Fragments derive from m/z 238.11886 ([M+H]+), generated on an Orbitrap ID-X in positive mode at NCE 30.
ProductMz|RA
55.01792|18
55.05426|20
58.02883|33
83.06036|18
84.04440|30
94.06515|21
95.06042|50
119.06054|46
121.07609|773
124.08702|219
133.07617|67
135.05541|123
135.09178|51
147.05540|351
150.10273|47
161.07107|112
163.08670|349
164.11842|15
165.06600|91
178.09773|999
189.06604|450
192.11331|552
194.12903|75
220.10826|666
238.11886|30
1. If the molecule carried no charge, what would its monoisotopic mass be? 237.1113
2. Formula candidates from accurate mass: C11H15N3O3 (+1.0 ppm), C8H16FN3O4 (-3.8 ppm), C6H16ClN7O (+4.6 ppm); 4 CHNOPSFCl formulas within 5 ppm
3. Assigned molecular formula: C11H15N3O3
4. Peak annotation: 220.10826 C11H14N3O2+; 178.09773 C9H12N3O+; 121.07609 C7H9N2+
5. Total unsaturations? 6
6. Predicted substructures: carboxylic acid; lactam; pyrazole
7. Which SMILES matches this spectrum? CN1C(=O)CCC(C(=O)O)C1c1cnn(C)c1
8. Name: 1-methyl-2-(1-methyl-1H-pyrazol-4-yl)-6-oxopiperidine-3-carboxylic acid
